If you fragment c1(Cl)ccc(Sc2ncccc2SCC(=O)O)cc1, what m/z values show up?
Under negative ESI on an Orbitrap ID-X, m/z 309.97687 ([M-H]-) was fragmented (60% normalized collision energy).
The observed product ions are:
m/z	rel_int	assignment
140.97051	100	C5H3NS2-
142.97203	74	C6H4ClS-
46.99556	40	CH3S-
110.00633	37	C5H4NS-
